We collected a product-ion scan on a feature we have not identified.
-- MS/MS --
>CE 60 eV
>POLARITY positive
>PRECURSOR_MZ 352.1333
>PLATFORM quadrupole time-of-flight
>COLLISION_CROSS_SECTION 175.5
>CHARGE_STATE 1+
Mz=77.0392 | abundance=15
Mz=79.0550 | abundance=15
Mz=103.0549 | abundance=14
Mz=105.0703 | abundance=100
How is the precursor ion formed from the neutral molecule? [M+H]+
Molecular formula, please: C16H21N3O4S
SMILES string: Cc1cccc(CS(=O)(=O)NCC2CCC(c3nc(C)no3)O2)c1
